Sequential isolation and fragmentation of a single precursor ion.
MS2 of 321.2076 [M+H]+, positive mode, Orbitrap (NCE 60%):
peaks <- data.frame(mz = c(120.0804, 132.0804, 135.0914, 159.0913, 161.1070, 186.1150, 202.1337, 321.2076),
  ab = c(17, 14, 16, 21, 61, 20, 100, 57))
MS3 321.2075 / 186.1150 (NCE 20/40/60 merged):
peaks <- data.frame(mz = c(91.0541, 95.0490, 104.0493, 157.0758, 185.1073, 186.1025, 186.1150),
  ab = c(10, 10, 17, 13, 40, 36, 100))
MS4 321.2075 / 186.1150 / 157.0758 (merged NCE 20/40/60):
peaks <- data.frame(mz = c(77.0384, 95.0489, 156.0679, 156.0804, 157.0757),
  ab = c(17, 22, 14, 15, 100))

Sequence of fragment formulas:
C20H25N4+, minus C8H11N2 gives C12H14N2+, minus C2H5 gives C10H9N2+
1. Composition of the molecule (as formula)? C20H24N4
2. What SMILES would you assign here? N1(c2nc(C3CC3)nc3c2CCC3)CCN(c2ccccc2)CC1
3. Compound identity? 1-{2-cyclopropyl-5H,6H,7H-cyclopenta[d]pyrimidin-4-yl}-4-phenylpiperazine
